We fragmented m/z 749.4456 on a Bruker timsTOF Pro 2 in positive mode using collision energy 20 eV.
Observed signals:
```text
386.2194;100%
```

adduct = [2M+Na]+
formula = C18H29N5O3
